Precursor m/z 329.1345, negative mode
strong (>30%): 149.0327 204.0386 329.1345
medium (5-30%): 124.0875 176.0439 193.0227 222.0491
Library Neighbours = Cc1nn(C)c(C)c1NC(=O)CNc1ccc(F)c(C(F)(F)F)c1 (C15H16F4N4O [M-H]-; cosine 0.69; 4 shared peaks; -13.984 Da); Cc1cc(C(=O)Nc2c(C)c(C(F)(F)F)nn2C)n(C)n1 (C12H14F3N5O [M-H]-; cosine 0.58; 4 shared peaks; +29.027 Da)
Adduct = [M-H]-
Formula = C13H17F3N6O
Precursor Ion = C13H16F3N6O-
Fragments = 204.0386 C7H5F3N3O-, 176.0439 C6H5F3N3-, 149.0327 C5H4F3N2-, 124.0875 C6H10N3-
Smiles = CCc1nn(C)cc1NC(=O)NCc1cc(C(F)(F)F)nn1C
Instrument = Orbitrap ID-X
Collision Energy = 20% (normalized)
